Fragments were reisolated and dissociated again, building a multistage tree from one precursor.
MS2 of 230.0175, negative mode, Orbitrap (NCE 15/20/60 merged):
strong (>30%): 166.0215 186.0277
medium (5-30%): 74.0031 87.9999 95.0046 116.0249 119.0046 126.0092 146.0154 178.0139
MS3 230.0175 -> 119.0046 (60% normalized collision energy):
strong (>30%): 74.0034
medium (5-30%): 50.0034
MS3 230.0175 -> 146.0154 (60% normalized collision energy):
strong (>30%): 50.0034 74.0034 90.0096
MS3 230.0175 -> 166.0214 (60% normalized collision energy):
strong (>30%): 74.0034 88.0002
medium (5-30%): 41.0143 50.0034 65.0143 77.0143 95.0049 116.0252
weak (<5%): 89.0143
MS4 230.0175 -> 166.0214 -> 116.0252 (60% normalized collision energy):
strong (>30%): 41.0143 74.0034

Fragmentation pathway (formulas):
C8H3F3N3O2- -(CH2F2O2)-> C7HFN3-
C8H3F3N3O2- -(CHFO2)-> C7H2F2N3- -(CF2)-> C6H2N3-
ADDUCT: [M-H]-
FORMULA: C8H4F3N3O2
SMILES: O=C(O)c1nnc2c(C(F)(F)F)cccn12
